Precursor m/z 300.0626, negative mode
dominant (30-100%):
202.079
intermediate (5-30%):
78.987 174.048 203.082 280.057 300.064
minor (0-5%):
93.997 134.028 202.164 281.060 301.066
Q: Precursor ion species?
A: [M-H]-
Q: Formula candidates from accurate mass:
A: C12H13F2N3O2S (+0.7 ppm), C10H18F2NO3PS (-4.8 ppm), C12H8FN7O2 (-8.2 ppm); 48 CHNOPSFCl formulas within 10 ppm
Q: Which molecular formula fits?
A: C12H13F2N3O2S
Q: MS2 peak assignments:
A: 280.057 C12H11FN3O2S-; 202.079 C11H9FN3-; 174.048 C9H5FN3-
Q: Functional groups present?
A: aniline nitrogen, nitrile, sulfonamide, benzene ring, pyrrolidine, aryl fluoride
Q: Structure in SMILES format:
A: CS(=O)(=O)NC1CCN(c2c(F)cc(C#N)cc2F)C1
Q: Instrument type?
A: Bruker timsTOF Pro 2
Q: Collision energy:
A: 20 eV
Q: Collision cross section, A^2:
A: 167.2
